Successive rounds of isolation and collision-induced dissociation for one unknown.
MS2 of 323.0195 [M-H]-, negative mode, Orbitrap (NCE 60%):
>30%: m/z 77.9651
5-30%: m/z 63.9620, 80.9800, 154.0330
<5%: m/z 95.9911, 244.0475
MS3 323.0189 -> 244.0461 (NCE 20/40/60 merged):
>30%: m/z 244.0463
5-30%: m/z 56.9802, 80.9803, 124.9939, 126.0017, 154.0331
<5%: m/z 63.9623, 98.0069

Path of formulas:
C10H15N2O4S3- -(HNO2S)-> C10H14NO2S2-
Molecular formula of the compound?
C10H16N2O4S3
Identify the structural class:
2,3,5-trisubstituted thiophenes
Structure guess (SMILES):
CCNC1CC(C)S(=O)(=O)c2sc(S(N)(=O)=O)cc21
Compound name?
dorzolamide
